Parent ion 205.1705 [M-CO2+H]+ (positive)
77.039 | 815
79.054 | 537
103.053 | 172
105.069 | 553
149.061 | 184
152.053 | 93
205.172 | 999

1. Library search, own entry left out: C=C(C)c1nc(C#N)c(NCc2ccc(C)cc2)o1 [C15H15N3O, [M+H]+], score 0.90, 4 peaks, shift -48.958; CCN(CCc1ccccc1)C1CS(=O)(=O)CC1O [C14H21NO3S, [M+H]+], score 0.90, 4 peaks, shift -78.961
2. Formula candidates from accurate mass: C14H20N2O2 (+2.3 ppm), C13H25ClO2 (-5.1 ppm), C7H17FN8O (+8.5 ppm); 7 CHNOPSFCl formulas within 10 ppm
3. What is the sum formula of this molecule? C14H20N2O2
4. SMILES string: O=C1CN(C(=O)C2=CCCC2)C2CCCCC2N1
5. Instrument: Bruker timsTOF Pro 2
6. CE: 20/40/60 eV combined
7. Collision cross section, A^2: 146.0
